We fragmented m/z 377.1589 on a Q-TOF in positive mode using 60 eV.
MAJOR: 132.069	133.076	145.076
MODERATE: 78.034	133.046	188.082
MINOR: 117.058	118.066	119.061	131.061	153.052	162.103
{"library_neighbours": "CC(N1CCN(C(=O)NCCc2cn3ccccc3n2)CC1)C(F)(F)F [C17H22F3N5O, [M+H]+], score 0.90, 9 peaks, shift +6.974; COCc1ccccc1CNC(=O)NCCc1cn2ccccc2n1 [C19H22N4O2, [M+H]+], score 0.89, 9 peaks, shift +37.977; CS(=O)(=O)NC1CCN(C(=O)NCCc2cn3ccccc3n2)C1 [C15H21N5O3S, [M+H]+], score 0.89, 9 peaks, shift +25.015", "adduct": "[M+H]+", "neutral_mass": "376.1511", "candidate_formulas": "C14H31ClFN2O2PS (0.0 ppm), C13H27ClF2N4O2S (+1.3 ppm), C19H19F3N4O (+1.4 ppm), C11H21ClN10O3 (+7.9 ppm), C15H30F2O4S2 (-9.9 ppm); 105 CHNOPSFCl formulas within 10 ppm", "formula": "C19H19F3N4O", "fragments": "145.076 C9H9N2+; 133.076 C8H9N2+; 132.069 C8H8N2+", "smiles": "CC(NC(=O)NCCc1cn2ccccc2n1)c1cccc(C(F)(F)F)c1"}
